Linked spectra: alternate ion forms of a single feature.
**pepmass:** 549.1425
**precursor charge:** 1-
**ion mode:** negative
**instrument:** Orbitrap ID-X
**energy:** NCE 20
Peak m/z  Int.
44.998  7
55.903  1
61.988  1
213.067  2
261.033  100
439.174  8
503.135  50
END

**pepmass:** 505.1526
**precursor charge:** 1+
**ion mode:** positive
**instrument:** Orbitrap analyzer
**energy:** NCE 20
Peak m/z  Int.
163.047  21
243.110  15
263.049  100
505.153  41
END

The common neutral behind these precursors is 504.1443 from 549.1425 as [M+HCOO]-; 504.1453 from 505.1526 as [M+H]+.
Which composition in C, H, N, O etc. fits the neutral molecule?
C24H23F3N4O3S
For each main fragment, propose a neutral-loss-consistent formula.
from the [M+H]+ precursor, 263.049 C12H11N2O3S+, 243.110 C12H14F3N2+, 163.047 C6H6F3N2+
Can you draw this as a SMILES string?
NC(=O)c1cc(-c2ccc(S(=O)(=O)C3CCC(Nc4ccc(C(F)(F)F)cn4)CC3)cc2)ccn1
Which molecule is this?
CCR6 inhibitor 1
